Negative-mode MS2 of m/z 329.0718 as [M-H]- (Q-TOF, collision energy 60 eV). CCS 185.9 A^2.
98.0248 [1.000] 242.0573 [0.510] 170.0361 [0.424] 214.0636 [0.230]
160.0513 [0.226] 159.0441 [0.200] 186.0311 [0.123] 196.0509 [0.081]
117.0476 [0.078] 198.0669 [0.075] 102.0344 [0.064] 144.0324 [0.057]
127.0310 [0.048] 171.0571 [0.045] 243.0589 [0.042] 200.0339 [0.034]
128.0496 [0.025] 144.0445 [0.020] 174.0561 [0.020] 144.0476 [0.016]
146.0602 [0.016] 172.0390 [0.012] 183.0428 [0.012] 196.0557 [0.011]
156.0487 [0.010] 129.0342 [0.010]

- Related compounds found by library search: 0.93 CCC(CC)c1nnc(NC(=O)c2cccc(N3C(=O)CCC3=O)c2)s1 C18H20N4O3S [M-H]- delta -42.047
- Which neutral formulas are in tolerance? C9H13F3N4O6 (+1.1 ppm), C15H14N4O3S (+1.3 ppm), C9H20Cl2N6OS (-1.7 ppm), C14H16ClF5O (-5.8 ppm), C12H24ClO4PS (-9.3 ppm); 85 CHNOPSFCl formulas within 10 ppm
- Formula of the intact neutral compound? C15H14N4O3S
- Major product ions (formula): 200.0339 C11H6NO3-, 171.0571 C10H7N2O-, 159.0441 C10H7O2-, 127.0310 C8H3N2-, 102.0344 C7H4N-, 98.0248 C4H4NO2-
- Identify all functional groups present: amide; imide; benzene ring
- What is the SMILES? CCc1nnc(NC(=O)c2cccc(N3C(=O)CCC3=O)c2)s1
